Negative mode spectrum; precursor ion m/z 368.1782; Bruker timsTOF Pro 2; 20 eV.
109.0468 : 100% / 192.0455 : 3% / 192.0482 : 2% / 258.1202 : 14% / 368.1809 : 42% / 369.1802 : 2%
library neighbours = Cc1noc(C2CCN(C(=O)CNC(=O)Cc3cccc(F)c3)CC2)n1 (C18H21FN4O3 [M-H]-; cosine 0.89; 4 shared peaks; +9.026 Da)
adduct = [M-H]-
candidate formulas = C13H26ClF2N7O (-0.2 ppm), C15H32ClN3O3S (+0.5 ppm), C21H24FN3O2 (+0.6 ppm), C18H28FN3O2S (-8.5 ppm), C15H31NO7S (+9.1 ppm); 51 CHNOPSFCl formulas within 10 ppm
formula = C21H24FN3O2
fragments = 109.0468 C7H6F-
name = 2-(3-fluorophenyl)-N-[2-(4-methyl-2-phenylpiperazin-1-yl)-2-oxoethyl]acetamide
smiles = C(=O)(CNC(=O)Cc1cccc(F)c1)N1CCN(C)CC1c1ccccc1
